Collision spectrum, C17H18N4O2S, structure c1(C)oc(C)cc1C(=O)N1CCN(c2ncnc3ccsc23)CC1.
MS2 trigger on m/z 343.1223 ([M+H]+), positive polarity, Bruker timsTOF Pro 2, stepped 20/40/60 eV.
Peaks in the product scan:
81.034 6 C5H5O+
121.065 3
123.044 85 C7H7O2+
149.060 3 C9H9O2+
151.033 4
178.044 6 C8H8N3S+
192.102 26 C11H14NO2+
221.086 3 C10H13N4S+
343.123 100 C17H19N4O2S+
